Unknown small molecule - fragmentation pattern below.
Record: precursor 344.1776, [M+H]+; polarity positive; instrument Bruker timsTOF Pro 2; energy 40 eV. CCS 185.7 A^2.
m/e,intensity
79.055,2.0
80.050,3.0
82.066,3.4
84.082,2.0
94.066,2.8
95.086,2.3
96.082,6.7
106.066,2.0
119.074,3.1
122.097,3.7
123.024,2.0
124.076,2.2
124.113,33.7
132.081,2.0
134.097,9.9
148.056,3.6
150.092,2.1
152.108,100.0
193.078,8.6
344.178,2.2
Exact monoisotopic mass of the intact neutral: 343.1696
PRECURSOR_FORMULA: C19H23FN3O2+
Label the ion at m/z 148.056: C9H7FN+
Q: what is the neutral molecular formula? C19H22FN3O2
Hydrogen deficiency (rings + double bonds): 10
State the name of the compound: 1-cyclopropyl-N-[5-(2-fluorophenyl)-4-methyl-1,2-oxazol-3-yl]piperidine-4-carboxamide
2D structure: Cc1c(NC(=O)C2CCN(C3CC3)CC2)noc1-c1ccccc1F
